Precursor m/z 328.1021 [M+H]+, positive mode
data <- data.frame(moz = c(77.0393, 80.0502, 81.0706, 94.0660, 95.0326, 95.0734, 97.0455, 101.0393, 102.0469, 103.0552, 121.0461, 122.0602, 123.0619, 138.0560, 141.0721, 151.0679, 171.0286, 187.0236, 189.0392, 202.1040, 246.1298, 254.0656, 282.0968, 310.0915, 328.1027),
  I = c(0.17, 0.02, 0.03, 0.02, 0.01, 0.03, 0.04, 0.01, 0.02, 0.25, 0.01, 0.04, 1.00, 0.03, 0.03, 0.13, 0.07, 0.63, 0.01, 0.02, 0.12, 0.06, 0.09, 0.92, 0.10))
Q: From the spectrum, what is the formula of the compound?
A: C15H18FNO4S
Q: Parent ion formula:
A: C15H19FNO4S+
Q: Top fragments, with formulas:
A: 310.0915 C15H17FNO3S+; 282.0968 C14H17FNO2S+; 187.0236 C8H8FO2S+; 171.0286 C8H8FOS+; 123.0619 C8H8F+
Q: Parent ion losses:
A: H2O (water) to 310.0915, CH2O2 (formic acid (or H2O + CO)) to 282.0968
Q: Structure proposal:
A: Cc1cc(S(=O)(=O)N2C3CCC2C(C(=O)O)C3)cc(C)c1F
Q: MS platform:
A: Bruker timsTOF Pro 2
Q: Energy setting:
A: 20/40/60 eV combined
Q: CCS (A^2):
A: 168.2
